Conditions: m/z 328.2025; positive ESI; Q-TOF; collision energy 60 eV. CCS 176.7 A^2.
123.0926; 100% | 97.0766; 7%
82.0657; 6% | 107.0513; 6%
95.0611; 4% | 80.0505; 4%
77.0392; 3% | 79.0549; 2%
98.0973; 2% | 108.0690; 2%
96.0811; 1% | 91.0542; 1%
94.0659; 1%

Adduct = [M+H]+
Candidate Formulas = C19H25N3O2 (+1.7 ppm), C13H27F2N3O4 (-5.3 ppm), C14H25F4N3O (+5.6 ppm), C12H22FN9O (+6.4 ppm), C16H29N3O2S (-8.6 ppm); 27 CHNOPSFCl formulas within 10 ppm
Formula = C19H25N3O2
Diagnostic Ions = 77.0392 = phenyl
Smiles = Cc1cc(C)n(C(C)C(=O)N2Cc3ccccc3OC(C)(C)C2)n1
